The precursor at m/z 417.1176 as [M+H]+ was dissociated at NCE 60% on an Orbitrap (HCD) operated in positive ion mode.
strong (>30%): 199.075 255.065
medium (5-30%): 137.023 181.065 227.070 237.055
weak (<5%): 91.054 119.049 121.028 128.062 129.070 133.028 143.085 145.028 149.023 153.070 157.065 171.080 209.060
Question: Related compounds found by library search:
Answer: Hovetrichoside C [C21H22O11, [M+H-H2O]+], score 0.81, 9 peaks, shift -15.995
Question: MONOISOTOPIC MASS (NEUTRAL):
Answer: 416.1107
Question: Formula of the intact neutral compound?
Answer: C21H20O9
Question: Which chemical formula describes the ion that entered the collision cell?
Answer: C21H21O9+
Question: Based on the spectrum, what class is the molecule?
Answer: Isoflavonoids / Isoflavonoid O-glycosides
Question: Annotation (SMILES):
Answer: O=c1c(-c2ccc(O)cc2)coc2cc(OC3OC(CO)C(O)C(O)C3O)ccc12
Question: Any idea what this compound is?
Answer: Daidzin
Question: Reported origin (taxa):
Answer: Glycine max, Pueraria montana, Trifolium pratense, Pueraria tuberosa, among others
